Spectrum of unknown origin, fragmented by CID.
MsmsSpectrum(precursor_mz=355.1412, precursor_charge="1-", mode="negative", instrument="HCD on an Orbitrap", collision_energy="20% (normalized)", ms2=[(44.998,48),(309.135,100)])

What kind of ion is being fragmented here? [M+HCOO]-. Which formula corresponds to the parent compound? C17H18N4O2. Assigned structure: Cc1oc(C)cc1C(=O)NCc1cc(-c2ccncc2)nn1C.
